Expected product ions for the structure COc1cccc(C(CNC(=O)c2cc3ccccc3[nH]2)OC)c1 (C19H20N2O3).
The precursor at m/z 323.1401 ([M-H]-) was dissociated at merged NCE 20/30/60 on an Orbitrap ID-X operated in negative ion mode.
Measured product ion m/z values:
41.998[17] "CNO-"
116.050[61] "C8H6N-"
132.045[6]
159.056[49] "C9H7N2O-"
291.113[42] "C18H15N2O2-"
323.139[100] "C19H19N2O3-"
